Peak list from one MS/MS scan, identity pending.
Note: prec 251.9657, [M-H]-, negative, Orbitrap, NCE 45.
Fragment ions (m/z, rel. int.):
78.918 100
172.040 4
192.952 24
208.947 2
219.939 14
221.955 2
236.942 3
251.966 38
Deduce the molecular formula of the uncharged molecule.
C10H8BrNO2
Proposed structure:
COC(=O)c1c[nH]c2ccc(Br)cc12
